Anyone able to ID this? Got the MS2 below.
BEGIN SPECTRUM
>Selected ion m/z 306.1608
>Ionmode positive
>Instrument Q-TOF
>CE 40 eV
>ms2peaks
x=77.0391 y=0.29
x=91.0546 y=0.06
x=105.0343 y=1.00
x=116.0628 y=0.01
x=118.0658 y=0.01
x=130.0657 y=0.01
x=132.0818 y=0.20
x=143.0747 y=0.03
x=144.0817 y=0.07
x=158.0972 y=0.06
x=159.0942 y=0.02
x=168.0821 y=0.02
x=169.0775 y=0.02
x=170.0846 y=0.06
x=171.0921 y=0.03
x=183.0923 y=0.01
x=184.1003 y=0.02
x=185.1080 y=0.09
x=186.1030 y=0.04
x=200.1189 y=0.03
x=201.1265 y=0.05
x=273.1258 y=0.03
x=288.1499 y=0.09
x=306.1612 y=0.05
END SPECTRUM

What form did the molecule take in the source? [M+H]+
Formula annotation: C19H19N3O
Write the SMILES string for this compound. Cc1ccc(-n2nc(C)c(NC(=O)c3ccccc3)c2C)cc1
